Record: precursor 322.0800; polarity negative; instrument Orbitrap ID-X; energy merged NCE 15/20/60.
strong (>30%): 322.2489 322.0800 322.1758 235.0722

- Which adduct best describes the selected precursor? [M+Cl]-
- Neutral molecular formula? C18H14BNO2
- Which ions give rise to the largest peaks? 235.0722 C18H8B-
- In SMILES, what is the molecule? OB(O)c1ccc(-n2c3ccccc3c3ccccc32)cc1
